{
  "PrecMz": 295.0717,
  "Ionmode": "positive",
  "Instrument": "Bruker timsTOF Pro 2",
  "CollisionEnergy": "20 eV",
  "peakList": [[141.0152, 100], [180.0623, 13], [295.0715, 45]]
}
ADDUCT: [M+H]+
NEUTRAL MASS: 294.0638
FORMULA: C14H12F2N2OS
PRECURSOR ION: C14H13F2N2OS+
FRAGMENTS: 180.0623 C10H8F2N+; 141.0152 C7H3F2O+
SMILES: Cc1csc(N(C(=O)c2cc(F)ccc2F)C2CC2)n1
